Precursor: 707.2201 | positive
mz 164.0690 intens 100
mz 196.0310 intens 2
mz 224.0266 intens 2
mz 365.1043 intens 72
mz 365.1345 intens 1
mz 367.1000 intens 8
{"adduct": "[2M+Na]+", "neutral_mass": "342.1146", "formula": "C16H20ClFN2O3", "fragments": "164.0690 C7H11NNaO2+", "smiles": "CC(=O)N1CCCC(O)(C(=O)N(C)Cc2c(F)cccc2Cl)C1", "name": "1-acetyl-N-[(2-chloro-6-fluorophenyl)methyl]-3-hydroxy-N-methylpiperidine-3-carboxamide", "instrument": "Bruker timsTOF Pro 2", "collision_energy": "60 eV", "ccs": "243.3"}
